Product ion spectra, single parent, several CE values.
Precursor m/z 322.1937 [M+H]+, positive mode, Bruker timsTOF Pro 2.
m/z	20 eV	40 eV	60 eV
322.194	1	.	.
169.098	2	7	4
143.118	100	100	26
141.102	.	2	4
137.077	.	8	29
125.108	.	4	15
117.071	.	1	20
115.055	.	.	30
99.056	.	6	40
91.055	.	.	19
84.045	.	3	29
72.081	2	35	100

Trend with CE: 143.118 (C7H15N2O+) dominant early, 72.081 (C4H10N+) dominant late.
Top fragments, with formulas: 143.118 C7H15N2O+, 137.077 C9H10F+, 125.108 C7H13N2+, 99.056 C4H7N2O+, 91.055 C7H7+, 84.045 C4H6NO+, 72.081 C4H10N+
Elemental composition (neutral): C17H24FN3O2
In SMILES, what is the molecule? Cc1cc(F)ccc1CCNC(=O)NC1CCN(C(C)C)C1=O
State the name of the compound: 1-[2-(4-fluoro-2-methylphenyl)ethyl]-3-[2-oxo-1-(propan-2-yl)pyrrolidin-3-yl]urea
